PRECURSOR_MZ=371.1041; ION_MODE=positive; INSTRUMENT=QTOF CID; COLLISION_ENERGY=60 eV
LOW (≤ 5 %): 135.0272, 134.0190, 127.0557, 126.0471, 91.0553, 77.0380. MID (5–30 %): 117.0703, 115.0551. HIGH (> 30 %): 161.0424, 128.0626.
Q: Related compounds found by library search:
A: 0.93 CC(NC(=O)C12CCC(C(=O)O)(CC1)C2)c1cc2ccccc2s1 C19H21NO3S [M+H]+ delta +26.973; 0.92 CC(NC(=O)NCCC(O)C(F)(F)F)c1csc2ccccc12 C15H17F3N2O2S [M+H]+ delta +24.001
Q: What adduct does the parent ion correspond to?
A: [M+H]+
Q: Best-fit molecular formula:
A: C17H17F3N2O2S
Q: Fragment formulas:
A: 161.0424 C10H9S+
Q: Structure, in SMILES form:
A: CC(NC(=O)C1CCC(C(F)(F)F)NC1=O)c1cc2ccccc2s1
